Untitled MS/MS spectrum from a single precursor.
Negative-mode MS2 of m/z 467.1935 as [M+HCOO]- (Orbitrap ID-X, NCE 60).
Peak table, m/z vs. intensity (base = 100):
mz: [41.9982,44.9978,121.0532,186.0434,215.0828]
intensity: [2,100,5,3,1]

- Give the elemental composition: C23H26N4O4
- Best-matching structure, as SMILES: O=c1ccc(-c2ccc(OCC)cc2)nn1CCNC(=O)Nc1cc(C)ccc1OC
